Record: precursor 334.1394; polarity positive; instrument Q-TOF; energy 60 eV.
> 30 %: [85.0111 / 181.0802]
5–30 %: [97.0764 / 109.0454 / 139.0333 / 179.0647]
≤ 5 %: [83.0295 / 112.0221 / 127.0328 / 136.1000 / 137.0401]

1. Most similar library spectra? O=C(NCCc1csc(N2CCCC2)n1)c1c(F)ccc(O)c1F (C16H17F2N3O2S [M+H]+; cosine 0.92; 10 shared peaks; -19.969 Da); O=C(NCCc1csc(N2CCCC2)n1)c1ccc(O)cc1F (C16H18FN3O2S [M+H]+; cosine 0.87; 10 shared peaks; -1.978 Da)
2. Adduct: [M+H]+
3. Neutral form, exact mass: 333.1311
4. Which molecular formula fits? C17H20FN3OS
5. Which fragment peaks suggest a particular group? 109.0454 = fluorobenzyl
6. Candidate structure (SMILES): Cc1ccc(F)cc1C(=O)NCCc1csc(N2CCCC2)n1
